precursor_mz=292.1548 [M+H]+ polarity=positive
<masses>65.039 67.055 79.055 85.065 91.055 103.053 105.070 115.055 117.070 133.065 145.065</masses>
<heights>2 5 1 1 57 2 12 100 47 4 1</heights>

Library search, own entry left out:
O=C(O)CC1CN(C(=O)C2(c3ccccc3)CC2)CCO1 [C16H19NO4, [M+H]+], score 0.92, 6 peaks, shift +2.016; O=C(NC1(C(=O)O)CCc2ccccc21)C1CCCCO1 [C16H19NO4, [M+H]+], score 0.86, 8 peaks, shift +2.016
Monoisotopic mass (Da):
291.1471
Possible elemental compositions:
C16H21NO4 (+1.6 ppm), C9H18FN7O3 (+6.9 ppm), C6H20ClF2N9 (-7.9 ppm); 18 CHNOPSFCl formulas within 10 ppm
Which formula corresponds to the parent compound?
C16H21NO4
Tentative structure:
O=C(O)C(CNC(=O)C1CCCOC1)Cc1ccccc1
MS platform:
Bruker timsTOF Pro 2
CE:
60 eV
CCS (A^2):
247.6
